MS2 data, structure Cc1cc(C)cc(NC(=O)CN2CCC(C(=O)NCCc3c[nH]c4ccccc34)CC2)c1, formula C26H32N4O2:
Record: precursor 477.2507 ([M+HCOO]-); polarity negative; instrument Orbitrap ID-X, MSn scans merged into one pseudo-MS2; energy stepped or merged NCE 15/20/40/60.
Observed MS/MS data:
[41.9984, 19][CNO-] [120.0819, 74][C8H10N-] [139.0877, 38][C7H11N2O-] [167.0826, 15][C8H11N2O2-] [270.1612, 10][C16H20N3O-] [282.1611, 61][C17H20N3O-] [288.1716, 55][C16H22N3O2-] [431.2452, 100][C26H31N4O2-]
